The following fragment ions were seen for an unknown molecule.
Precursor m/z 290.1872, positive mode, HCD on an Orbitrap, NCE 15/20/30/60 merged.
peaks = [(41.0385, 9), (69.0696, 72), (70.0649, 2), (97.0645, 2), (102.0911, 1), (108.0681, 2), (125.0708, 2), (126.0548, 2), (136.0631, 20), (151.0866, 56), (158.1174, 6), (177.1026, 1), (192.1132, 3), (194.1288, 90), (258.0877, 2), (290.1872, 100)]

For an [M+H]+ ion, the uncharged species has mass 290.1872 - 1.0073 = 289.1799 Da.
Entry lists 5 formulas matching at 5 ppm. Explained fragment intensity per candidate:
C13H24FN3O3 -0.9 ppm, 37%
C14H28NO3P -2.6 ppm, 35%
C16H23N3O2 +3.1 ppm, 99%
Fragment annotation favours C16H23N3O2, with a +3.1 ppm error and RDBE of 7.
Fragment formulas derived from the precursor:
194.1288 C10H16N3O+, loss of C6H8O
151.0866 C8H11N2O+, loss of C8H13NO
136.0631 C7H8N2O+, loss of C9H16NO
69.0696 C5H9+, loss of C11H15N3O2
41.0385 C3H5+, loss of C13H19N3O2
Solution: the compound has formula C16H23N3O2 and SMILES COc1ccc(N2CCN(C(=O)C3CCCC3)CC2)nc1.
